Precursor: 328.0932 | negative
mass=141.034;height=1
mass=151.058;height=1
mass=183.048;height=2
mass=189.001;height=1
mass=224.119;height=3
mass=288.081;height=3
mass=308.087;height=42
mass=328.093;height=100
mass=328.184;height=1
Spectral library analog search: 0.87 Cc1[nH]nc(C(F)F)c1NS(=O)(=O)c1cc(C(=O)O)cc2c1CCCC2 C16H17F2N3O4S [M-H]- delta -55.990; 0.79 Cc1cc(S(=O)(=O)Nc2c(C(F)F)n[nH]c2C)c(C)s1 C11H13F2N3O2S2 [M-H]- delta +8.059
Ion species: [M-H]-
From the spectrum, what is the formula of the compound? C14H17F2N3O2S
Top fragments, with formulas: 308.087 C14H15FN3O2S-
Neutral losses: FH (hydrogen fluoride) to 308.087
What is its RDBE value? 7
What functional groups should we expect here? sulfonamide; benzene ring; pyrazole
Which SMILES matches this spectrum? Cc1cc(C)c(S(=O)(=O)Nc2c(C(F)F)n[nH]c2C)c(C)c1
Which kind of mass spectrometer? Orbitrap ID-X
CE: 20% (normalized)
